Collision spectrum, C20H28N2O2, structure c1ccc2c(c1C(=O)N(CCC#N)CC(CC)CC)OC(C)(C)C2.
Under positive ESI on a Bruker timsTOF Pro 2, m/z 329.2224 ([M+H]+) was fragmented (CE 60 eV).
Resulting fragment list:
77.040 10 C6H5+
91.055 12 C7H7+
103.055 2 C8H7+
104.063 2 C8H8+
105.034 32 C7H5O+
107.050 3 C7H7O+
117.071 3 C9H9+
119.086 3 C9H11+
128.063 2 C10H8+
131.050 4 C9H7O+
133.029 100 C8H5O2+
147.045 8
175.076 17 C11H11O2+
CCS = 181.4
